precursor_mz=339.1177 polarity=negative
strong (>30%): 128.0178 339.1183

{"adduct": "[M-H]-", "formula": "C19H20N2O2S", "precursor_ion": "C19H19N2O2S-", "smiles": "Cc1ccc2ccccc2c1NC(=O)CCn1c(C)c(C)sc1=O", "instrument": "Bruker timsTOF Pro 2", "collision_energy": "stepped 20/40/60 eV", "ccs": "179.1"}
